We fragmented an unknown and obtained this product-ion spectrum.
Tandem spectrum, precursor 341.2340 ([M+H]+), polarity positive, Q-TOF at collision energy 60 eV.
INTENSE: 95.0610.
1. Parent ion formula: C20H29N4O+
2. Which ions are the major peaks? 95.0610 C5H7N2+
3. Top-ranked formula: C20H28N4O
4. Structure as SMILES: O=C(CCc1cccc(C)c1)N1CCCN(Cc2cnn(C)c2)CC1
